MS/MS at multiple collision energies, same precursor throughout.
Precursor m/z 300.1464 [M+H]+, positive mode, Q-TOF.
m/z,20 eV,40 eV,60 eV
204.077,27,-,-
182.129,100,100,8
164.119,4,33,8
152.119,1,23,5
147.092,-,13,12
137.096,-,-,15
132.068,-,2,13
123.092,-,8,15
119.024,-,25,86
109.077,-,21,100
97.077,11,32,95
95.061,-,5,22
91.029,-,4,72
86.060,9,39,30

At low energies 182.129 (C9H16N3O+) dominates the spectrum; 109.077 (C6H9N2+) does so at high energies.
Which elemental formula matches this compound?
C15H17N5O2
Structure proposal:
Cc1c(C2OCCC2NC(=O)c2ccc(C#N)[nH]2)cnn1C
Compound:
5-cyano-N-[(2R,3S)-2-(1,5-dimethyl-1H-pyrazol-4-yl)oxolan-3-yl]-1H-pyrrole-2-carboxamide
